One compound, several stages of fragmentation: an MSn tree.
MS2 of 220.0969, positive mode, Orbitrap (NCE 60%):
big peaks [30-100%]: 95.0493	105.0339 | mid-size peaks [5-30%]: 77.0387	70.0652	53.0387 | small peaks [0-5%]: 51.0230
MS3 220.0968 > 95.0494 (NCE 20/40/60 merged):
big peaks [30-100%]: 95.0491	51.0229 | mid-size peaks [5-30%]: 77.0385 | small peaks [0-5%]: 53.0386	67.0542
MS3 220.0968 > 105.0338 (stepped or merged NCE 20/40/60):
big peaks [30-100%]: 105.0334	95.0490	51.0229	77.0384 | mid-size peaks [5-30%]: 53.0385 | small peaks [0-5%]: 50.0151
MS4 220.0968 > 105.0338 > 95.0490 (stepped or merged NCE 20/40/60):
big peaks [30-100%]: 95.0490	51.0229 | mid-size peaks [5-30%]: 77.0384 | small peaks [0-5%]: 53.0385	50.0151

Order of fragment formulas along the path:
C12H14NO3+ -(C5H9NO2)-> C7H5O+
- By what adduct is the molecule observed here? [M+H]+
- Which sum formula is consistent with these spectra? C12H13NO3
- Structure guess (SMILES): O=C(O)C1CCCN1C(=O)c1ccccc1
- Record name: 1-benzoylpyrrolidine-2-carboxylic acid
